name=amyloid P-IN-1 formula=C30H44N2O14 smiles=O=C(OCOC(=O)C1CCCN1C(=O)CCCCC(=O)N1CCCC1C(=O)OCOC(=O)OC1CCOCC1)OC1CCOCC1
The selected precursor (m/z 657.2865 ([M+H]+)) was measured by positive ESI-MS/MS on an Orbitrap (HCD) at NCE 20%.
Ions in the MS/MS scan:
strong (>30%): 226.108 384.166
medium (5-30%): 70.065 180.102 198.113 274.129 300.109 326.161 341.171 499.229
weak (<5%): 323.160 354.156 453.223 481.218 657.286
